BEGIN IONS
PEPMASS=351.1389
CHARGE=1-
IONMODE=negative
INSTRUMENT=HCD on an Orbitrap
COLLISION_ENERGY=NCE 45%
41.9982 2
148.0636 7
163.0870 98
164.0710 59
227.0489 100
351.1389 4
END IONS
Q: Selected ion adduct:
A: [M-H]-
Q: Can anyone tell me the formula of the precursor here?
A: C17H23N2O4S-
Q: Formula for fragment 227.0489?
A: C9H11N2O3S-
Q: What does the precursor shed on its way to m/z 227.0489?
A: C8H12O
Q: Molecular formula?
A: C17H24N2O4S
Q: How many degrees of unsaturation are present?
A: 7
Q: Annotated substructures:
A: amide, sulfonamide, benzene ring
Q: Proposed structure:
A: CN(C)C(=O)c1ccc(S(=O)(=O)NC(=O)C2C(C)(C)C2(C)C)cc1
